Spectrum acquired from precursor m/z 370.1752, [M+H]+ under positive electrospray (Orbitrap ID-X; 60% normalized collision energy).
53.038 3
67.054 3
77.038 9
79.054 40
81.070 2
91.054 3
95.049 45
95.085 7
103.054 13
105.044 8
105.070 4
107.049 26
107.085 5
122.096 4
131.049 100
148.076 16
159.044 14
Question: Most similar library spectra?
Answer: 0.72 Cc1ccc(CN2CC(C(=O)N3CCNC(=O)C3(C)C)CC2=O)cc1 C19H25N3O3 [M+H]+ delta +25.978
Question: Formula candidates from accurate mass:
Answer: C15H23F4N3O3 (+1.0 ppm), C21H24FN3S (+1.2 ppm), C10H21F2N9O4 (-1.4 ppm), C12H24F5N3O4 (-2.1 ppm), C20H23N3O4 (-2.5 ppm); 31 CHNOPSFCl formulas within 5 ppm
Question: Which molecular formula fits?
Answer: C20H23N3O4
Question: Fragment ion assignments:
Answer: 148.076 C9H10NO+; 131.049 C9H7O+; 107.049 C7H7O+; 95.049 C6H7O+; 79.054 C6H7+
Question: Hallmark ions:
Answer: 77.038 = phenyl
Question: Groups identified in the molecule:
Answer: imide; nitrile; urea; benzene ring
Question: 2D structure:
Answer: N#CC1(CCCN2C(=O)NC3(CCOc4ccccc43)C2=O)CCOCC1
